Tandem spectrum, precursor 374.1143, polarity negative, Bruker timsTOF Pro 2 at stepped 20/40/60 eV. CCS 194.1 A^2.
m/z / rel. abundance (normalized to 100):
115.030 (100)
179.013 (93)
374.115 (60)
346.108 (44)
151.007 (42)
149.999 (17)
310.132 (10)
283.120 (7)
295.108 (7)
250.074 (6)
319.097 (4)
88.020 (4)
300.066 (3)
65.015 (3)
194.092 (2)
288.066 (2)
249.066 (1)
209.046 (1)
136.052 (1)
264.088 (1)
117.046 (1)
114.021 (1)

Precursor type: [M-H]-
What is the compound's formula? C16H18ClN7O2
Annotated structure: COCCn1nc(C)c(NC(=O)c2ccc(-n3cnnn3)cc2Cl)c1C
